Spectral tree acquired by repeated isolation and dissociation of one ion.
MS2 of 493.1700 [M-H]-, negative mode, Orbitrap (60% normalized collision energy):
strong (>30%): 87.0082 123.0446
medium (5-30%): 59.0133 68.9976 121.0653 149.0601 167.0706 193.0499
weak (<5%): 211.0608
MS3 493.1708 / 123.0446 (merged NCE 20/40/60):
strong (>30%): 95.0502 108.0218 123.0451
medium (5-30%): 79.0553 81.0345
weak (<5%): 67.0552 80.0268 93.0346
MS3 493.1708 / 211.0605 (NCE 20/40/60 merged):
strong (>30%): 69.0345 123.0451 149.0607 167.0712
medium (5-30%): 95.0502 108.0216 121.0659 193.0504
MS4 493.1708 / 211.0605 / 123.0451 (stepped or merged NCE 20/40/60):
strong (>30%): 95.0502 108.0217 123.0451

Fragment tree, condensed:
C24H29O11-, minus C17H22O9 gives C7H7O2-
C24H29O11-, minus C14H18O6 gives C10H11O5-, minus C3H4O3 gives C7H7O2-
{"formula": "C24H30O11", "class": "Lipids and lipid-like molecules / Prenol lipids", "smiles": "CC1C(=O)CC2C(C(=O)OCCc3ccc(O)cc3)=COC(OC3OC(CO)C(O)C(O)C3O)C12", "name": "Syringopicroside", "main_genus": "Syringa"}
